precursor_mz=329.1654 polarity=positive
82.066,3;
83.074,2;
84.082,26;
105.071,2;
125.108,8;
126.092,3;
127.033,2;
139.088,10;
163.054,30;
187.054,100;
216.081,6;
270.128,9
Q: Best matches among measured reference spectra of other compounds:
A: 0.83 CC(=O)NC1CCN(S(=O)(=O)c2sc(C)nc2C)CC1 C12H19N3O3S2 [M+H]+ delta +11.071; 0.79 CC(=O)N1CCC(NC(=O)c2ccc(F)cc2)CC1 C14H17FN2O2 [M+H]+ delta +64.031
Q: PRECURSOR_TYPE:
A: [M+H]+
Q: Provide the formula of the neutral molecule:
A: C14H24N4O3S
Q: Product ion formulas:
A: 270.128 C12H20N3O2S+, 216.081 C8H14N3O2S+, 187.054 C7H11N2O2S+, 139.088 C7H11N2O+, 126.092 C7H12NO+, 125.108 C7H13N2+, 84.082 C5H10N+, 82.066 C5H8N+
Q: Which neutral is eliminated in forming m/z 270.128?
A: C2H5NO
Q: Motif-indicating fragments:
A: 84.082 = tetrahydropyridinium (piperidine type)
Q: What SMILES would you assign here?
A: O=S(=O)(c1cn[nH]c1C(C)(C)C)N1CCCC(NC(C)=O)C1
Q: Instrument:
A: Bruker timsTOF Pro 2
Q: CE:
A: 40 eV
Q: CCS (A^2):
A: 172.4
